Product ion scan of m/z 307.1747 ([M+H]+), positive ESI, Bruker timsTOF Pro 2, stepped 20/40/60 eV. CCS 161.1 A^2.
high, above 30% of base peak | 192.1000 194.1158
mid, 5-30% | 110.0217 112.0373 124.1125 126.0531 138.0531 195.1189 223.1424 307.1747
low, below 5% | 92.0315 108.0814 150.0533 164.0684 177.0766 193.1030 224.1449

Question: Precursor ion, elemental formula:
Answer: C13H22F3N4O+
Question: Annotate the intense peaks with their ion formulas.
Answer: 223.1424 C10H18F3N2+; 194.1158 C9H15F3N+; 192.1000 C9H13F3N+; 138.0531 C5H7F3N+; 126.0531 C4H7F3N+
Question: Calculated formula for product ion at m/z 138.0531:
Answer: C5H7F3N+
Question: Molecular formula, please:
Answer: C13H21F3N4O
Question: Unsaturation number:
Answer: 4
Question: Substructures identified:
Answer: secondary amine; tertiary amine; piperidine; trifluoromethyl
Question: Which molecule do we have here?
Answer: [(3-methyl-1,2,4-oxadiazol-5-yl)methyl]({1-[1-(2,2,2-trifluoroethyl)piperidin-4-yl]ethyl})amine
Question: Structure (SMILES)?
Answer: Cc1noc(CNC(C)C2CCN(CC(F)(F)F)CC2)n1
